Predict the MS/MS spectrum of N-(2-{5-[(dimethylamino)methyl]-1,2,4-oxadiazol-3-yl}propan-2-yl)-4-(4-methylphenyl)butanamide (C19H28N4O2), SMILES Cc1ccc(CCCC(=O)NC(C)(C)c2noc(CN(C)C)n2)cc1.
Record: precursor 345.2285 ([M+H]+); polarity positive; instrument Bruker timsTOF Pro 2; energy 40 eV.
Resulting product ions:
strong (>30%): 105.071 [C8H9+] 143.086 [C11H11+] 161.097 [C11H13O+]
medium (5-30%): 106.080 [C8H10+] 128.063 [C10H8+] 128.083 [C5H10N3O+] 155.063 163.020 182.026 210.055 213.034 230.021 231.019 231.026
weak (<5%): 93.071 [C7H9+] 144.017 212.030 214.052 217.108 [C11H13N4O+]
